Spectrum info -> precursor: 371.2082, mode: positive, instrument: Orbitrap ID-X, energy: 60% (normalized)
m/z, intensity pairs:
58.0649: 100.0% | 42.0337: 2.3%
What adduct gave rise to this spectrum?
[M+H]+
So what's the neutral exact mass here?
370.2005
Which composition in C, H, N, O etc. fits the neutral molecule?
C20H26N4O3
Main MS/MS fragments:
58.0649 C3H8N+
Neutral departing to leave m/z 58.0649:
C17H19N3O3
Informative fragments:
58.0649 = dimethyliminium
Tentative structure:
CC(C)c1cc(C(=O)Nc2ccc(NC(=O)CCN(C)C)cc2)cc(=O)[nH]1
